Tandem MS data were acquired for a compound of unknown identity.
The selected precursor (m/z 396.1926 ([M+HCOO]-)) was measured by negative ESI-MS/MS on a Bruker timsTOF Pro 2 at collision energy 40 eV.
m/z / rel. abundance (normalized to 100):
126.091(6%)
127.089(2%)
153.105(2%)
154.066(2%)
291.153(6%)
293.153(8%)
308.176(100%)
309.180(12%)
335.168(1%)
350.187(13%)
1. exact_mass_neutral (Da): 351.1947
2. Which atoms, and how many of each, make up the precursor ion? C22H26N3O4-
3. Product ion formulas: 350.187 C21H24N3O2-; 308.176 C19H22N3O-; 291.153 C19H19N2O-; 126.091 C7H12NO-
4. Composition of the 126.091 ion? C7H12NO-
5. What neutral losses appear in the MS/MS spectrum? CH2O2 (formic acid from the adduct) to 350.187
6. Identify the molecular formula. C21H25N3O2
7. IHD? 11
8. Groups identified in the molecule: amide, benzene ring, pyridine, piperidine
9. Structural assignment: CC(=O)N1CCC(C(=O)NC(C)c2ccc(-c3cccnc3)cc2)CC1
